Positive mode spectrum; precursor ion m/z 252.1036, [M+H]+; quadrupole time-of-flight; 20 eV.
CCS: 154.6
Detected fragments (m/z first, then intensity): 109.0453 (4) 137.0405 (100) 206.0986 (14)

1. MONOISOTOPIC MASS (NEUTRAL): 251.0958
2. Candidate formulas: C13H14FNO3 (+2.2 ppm), C10H19Cl2N3 (+2.9 ppm), C8H18ClN5S (-3.3 ppm); 16 CHNOPSFCl formulas within 10 ppm
3. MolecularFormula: C13H14FNO3
4. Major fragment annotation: 206.0986 C12H13FNO+; 137.0405 C8H6FO+; 109.0453 C7H6F+
5. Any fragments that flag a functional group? 109.0453 = fluorobenzyl
6. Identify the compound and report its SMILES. Cc1ccc(C(=O)NC2(C(=O)O)CCC2)cc1F
